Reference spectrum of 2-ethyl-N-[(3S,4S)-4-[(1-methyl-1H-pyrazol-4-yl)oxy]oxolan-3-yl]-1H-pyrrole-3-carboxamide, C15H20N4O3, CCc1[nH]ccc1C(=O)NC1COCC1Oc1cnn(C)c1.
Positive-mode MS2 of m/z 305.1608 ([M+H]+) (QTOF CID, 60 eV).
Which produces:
strong (>30%): 122.0609 [C7H8NO+] 94.0658 [C6H8N+] 107.0373
medium (5-30%): 79.0423 [C5H5N+] 93.0579 [C6H7N+]
weak (<5%): 94.0295 [C5H4NO+] 77.0396 [C6H5+]
CCS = 168.4
